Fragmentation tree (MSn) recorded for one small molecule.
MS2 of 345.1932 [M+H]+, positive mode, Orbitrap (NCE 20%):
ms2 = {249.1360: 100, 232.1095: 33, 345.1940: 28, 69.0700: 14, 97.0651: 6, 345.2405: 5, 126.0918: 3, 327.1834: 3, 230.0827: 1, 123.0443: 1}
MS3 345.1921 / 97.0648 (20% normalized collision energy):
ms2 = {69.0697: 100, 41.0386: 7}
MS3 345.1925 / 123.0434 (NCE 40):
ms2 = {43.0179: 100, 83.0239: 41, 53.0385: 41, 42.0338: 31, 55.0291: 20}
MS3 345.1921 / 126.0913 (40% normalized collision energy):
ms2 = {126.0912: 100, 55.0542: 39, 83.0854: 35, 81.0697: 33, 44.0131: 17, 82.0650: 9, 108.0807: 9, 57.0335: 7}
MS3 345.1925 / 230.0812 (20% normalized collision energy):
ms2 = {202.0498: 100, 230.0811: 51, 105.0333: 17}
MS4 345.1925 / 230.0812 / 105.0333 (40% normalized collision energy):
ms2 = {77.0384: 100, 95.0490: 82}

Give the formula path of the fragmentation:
C18H25N4O3+, minus C12H16N4O2 gives C6H9O+
C18H25N4O3+, minus C11H13N3O2 gives C7H12NO+
- Assigned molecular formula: C18H24N4O3
- Structure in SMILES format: Cc1nc(-c2noc(C3CCC(NC(=O)C4CCCC4)CC3)n2)co1
